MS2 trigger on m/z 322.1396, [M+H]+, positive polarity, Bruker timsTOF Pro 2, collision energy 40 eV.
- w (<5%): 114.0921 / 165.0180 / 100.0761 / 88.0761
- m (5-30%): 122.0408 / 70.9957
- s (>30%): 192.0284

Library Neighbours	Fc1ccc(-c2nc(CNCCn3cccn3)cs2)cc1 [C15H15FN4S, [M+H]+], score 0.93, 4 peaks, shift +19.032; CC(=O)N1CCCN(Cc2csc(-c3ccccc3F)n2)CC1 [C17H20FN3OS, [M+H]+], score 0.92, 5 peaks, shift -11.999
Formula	C16H20FN3OS
Fragments	192.0284 C10H7FNS+, 114.0921 C6H12NO+, 100.0761 C5H10NO+
Smiles	CN1CCOC(CNCc2csc(-c3ccccc3F)n2)C1
